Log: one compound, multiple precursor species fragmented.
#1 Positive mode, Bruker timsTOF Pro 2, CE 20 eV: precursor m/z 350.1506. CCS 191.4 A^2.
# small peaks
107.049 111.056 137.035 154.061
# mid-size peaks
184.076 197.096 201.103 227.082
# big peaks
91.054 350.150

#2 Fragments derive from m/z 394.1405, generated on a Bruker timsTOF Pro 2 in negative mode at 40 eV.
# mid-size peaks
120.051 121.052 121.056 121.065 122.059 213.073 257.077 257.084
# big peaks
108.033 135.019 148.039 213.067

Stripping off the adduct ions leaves 349.1433 from 350.1506 as [M+H]+, 349.1423 from 394.1405 as [M+HCOO]-.
Elemental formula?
C20H19N3O3
Annotate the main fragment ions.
from the [M+H]+ precursor, 227.082 C13H11N2O2+; 201.103 C12H13N2O+; 184.076 C12H10NO+; 107.049 C7H7O+; 91.054 C7H7+
Please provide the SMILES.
O=C(NCc1cccc(O)c1)Nc1ccc(OCc2ccccc2)nc1
What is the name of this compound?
1-[6-(benzyloxy)pyridin-3-yl]-3-[(3-hydroxyphenyl)methyl]urea
